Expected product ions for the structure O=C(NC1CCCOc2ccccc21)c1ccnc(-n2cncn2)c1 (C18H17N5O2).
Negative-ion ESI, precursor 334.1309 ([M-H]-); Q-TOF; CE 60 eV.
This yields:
<mz_values>68.0251 93.0335 145.0530 118.0302 118.0422</mz_values>
<intensity_values>1000 459 373 67 45</intensity_values>
<assignment>"C2H2N3-" "C6H5O-" "C7H5N4-" "C7H4NO-" ""</assignment>
